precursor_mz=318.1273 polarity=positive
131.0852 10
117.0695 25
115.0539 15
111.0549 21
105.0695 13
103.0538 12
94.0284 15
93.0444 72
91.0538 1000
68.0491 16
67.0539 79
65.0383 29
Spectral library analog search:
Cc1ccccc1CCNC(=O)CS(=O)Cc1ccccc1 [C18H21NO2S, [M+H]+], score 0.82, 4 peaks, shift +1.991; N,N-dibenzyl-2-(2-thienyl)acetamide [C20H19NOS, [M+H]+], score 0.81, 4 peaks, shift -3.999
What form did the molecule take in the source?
[M+H]+
Candidate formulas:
C8H21ClFN7OS (-0.2 ppm), C16H19N3O2S (+0.7 ppm), C13H23ClF3NS (+2.7 ppm), C13H17F6NO (-4.4 ppm); 24 CHNOPSFCl formulas within 5 ppm
Neutral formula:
C16H19N3O2S
Label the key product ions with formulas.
93.0444 C5H5N2+, 91.0538 C7H7+, 67.0539 C5H7+
Compound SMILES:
C1CCC1(CNc1ncccc1S(N)(=O)=O)c1ccccc1
Instrument:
Orbitrap ID-X
Energy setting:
NCE 60%
